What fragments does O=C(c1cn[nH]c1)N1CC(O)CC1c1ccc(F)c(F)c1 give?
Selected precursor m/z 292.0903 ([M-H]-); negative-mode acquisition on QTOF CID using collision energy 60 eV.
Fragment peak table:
65.9979 5
67.0310 93
92.0259 63
93.0162 14
93.0228 5
94.0172 17
94.0199 23
95.0252 44
113.0209 82
122.0351 6
134.0349 11
139.0361 20
152.0303 10
154.0499 8
166.0479 8
178.0463 100
Collision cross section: 169.0
